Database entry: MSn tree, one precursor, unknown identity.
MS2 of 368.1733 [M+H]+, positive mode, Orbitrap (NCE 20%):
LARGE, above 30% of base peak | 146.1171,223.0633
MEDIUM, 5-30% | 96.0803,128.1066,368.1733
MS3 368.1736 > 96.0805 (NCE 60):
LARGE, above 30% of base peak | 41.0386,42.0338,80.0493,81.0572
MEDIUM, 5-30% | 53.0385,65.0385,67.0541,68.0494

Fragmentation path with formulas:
C18H27ClN3O3+ -(C12H17ClN2O3)-> C6H10N+
Top-ranked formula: C18H26ClN3O3
Can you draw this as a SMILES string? COCC1(O)CCN(C(=O)NC2CCN(c3cccc(Cl)c3)C2)CC1
